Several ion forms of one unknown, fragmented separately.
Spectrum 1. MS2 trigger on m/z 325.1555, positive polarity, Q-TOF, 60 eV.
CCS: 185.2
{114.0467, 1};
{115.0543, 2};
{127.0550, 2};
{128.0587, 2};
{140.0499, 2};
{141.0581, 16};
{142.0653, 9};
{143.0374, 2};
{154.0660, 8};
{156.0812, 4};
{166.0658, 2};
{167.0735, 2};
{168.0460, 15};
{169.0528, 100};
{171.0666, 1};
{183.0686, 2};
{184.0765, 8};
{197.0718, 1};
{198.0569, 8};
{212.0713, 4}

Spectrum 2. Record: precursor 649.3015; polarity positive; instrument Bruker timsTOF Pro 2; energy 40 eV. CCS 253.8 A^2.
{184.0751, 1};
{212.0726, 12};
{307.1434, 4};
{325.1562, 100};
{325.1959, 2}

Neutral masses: 324.1482 from 325.1555 as [M+H]+; 324.1471 from 649.3015 as [2M+H]+.
FORMULA: C19H20N2O3
FRAGMENTS: from the [2M+H]+ precursor, 325.1562 C19H21N2O3+, 307.1434 C19H19N2O2+, 212.0726 C13H10NO2+
SMILES: COc1ccc(C(=O)N2CC(O)C3(CC3)C2)cc1-c1ccccn1
